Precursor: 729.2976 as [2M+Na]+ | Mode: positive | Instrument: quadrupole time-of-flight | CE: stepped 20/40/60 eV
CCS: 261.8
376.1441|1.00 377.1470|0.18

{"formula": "C20H20FN3O2", "precursor_ion": "C40H40F2N6NaO4+", "rdbe": "12"}
